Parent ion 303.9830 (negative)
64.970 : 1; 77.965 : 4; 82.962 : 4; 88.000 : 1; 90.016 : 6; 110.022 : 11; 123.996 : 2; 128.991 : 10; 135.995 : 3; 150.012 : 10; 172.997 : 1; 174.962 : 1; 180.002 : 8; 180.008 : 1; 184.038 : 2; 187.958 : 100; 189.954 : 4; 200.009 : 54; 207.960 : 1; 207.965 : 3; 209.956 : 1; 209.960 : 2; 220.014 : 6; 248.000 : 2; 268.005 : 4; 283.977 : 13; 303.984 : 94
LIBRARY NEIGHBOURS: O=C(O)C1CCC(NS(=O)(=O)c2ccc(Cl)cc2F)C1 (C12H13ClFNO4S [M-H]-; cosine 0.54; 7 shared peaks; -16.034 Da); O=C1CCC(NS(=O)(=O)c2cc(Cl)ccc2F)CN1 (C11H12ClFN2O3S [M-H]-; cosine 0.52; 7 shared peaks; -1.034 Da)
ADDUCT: [M-H]-
NEUTRAL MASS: 304.9900
FORMULA: C9H8ClF4NO2S
FRAGMENTS: 283.977 C9H6ClF3NO2S-, 187.958 C6H3ClNO2S-, 110.022 C3H3F3N-
NEUTRAL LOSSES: FH (hydrogen fluoride) to 283.977
SMILES: O=S(=O)(NCCC(F)(F)F)c1c(F)cccc1Cl
NAME: 2-chloro-6-fluoro-N-(3,3,3-trifluoropropyl)benzene-1-sulfonamide
INSTRUMENT: Bruker timsTOF Pro 2
COLLISION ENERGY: stepped 20/40/60 eV
CCS: 152.9
